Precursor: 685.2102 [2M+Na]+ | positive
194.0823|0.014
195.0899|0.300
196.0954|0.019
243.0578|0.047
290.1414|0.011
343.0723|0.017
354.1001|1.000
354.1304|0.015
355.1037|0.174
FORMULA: C15H17N5O2S
FRAGMENTS: 195.0899 C11H12N2Na+
RDBE: 10
SMILES: Cc1cccc(-n2ccnc2S(=O)(=O)Cc2ncnn2C)c1C
INSTRUMENT: Bruker timsTOF Pro 2
COLLISION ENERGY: 60 eV
CCS: 251.2
